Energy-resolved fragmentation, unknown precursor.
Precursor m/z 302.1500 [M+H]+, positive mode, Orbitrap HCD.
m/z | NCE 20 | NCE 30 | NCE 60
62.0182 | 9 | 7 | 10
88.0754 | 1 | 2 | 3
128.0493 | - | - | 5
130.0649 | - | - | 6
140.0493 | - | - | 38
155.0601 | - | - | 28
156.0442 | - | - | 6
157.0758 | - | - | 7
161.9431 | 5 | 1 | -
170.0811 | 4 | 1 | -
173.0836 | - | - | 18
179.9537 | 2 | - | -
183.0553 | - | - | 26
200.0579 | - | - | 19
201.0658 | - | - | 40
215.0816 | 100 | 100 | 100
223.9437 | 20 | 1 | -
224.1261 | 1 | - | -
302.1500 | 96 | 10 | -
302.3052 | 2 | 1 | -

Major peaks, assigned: 215.0816 C12H11N2O2+, 201.0658 C11H9N2O2+, 200.0579 C11H8N2O2+, 183.0553 C11H7N2O+, 173.0836 C11H11NO+, 155.0601 C10H7N2+, 140.0493 C10H6N+. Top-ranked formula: C16H19N3O3. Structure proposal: O(C)c1cc(CNC(=O)N2CCOCC2)c2ccccc2n1.
